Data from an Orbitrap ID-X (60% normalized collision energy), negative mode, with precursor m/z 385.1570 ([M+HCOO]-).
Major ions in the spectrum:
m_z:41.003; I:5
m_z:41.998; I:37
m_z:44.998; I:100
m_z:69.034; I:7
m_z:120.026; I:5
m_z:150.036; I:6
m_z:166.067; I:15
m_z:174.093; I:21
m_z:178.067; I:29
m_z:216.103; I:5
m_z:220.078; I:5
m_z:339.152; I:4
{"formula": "C20H21FN2O2", "rdbe": "11", "groups": "lactam; ketone; aniline nitrogen; benzene ring; aryl fluoride", "smiles": "Cc1ccc(CN2CC(C(=O)CNc3ccc(F)cc3)CC2=O)cc1"}
